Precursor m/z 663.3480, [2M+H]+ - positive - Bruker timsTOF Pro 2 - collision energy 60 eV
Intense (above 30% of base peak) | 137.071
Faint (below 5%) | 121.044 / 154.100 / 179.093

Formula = C18H22FN3O2
Fragments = 137.071 C7H9N2O+
Smiles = N(C(=O)c1cc(C(C)C)[nH]n1)C1(c2cccc(F)c2)CCOCC1
Name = N-[4-(3-fluorophenyl)oxan-4-yl]-5-(propan-2-yl)-1H-pyrazole-3-carboxamide
